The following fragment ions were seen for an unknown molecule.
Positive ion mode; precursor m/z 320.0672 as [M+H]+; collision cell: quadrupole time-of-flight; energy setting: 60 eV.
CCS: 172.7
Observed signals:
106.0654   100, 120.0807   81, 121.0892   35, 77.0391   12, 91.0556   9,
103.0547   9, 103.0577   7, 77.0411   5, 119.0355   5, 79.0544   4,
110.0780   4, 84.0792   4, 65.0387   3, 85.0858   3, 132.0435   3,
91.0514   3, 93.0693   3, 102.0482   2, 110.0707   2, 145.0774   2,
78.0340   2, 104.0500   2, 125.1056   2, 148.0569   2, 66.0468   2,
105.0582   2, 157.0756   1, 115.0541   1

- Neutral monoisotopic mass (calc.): 319.0602
- What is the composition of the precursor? C12H13F3N3O2S+
- Which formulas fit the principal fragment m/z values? 121.0892 C8H11N+; 120.0807 C8H10N+; 106.0654 C7H8N+
- Peaks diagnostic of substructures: 77.0391 = phenyl
- Formula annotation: C12H12F3N3O2S
- Total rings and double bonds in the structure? 7
- Top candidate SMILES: Cc1ccc(C)c(NS(=O)(=O)c2c[nH]nc2C(F)(F)F)c1
